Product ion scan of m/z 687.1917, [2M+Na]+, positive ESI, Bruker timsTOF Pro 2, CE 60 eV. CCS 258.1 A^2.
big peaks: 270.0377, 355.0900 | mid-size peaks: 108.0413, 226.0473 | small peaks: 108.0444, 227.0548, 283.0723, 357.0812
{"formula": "C16H16N2O6", "smiles": "CN(CCC(=O)O)C(=O)c1ncoc1-c1ccc2c(c1)OCCO2"}
